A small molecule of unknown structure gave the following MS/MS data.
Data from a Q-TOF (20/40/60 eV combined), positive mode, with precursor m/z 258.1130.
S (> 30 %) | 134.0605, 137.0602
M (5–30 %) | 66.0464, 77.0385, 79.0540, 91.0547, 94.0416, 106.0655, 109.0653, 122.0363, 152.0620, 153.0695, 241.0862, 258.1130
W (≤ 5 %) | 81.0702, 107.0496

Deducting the [M+H]+ adduct from the precursor gives 258.1130 - 1.0073 = 257.1057 Da.
At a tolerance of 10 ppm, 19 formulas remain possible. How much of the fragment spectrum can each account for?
C15H15NO3 +2.1 ppm, 100%
C12H16FNO4 -2.4 ppm, 95%
C10H16ClN5O +5.4 ppm, 95%
C9H16N5O2P +6.1 ppm, 98%
C8H12FN7O2 +8.1 ppm, 100%
Equal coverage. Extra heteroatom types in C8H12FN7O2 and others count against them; C15H15NO3 stands (+2.1 ppm, RDBE 9).
Main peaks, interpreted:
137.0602 C8H9O2+, loss of C7H7NO
134.0605 C8H8NO+, loss of C7H8O2
122.0363 C7H6O2+, loss of C8H10NO
109.0653 C7H9O+, loss of C8H7NO2
106.0655 C7H8N+, loss of C8H8O3
94.0416 C6H6O+, loss of C9H10NO2
91.0547 C7H7+, loss of C8H9NO3; benzyl/tropylium
79.0540 C6H7+, loss of C9H9NO3
77.0385 C6H5+, loss of C9H11NO3; phenyl
Substructure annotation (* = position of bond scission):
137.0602 *COc1ccccc1OC
134.0605 *Cc1cccc(C(N)=O)c1
122.0363 *Oc1ccccc1OC
109.0653 *c1ccccc1OC
It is 3-[(2-methoxyphenoxy)methyl]benzamide, C15H15NO3; SMILES string COc1ccccc1OCc1cccc(C(N)=O)c1.
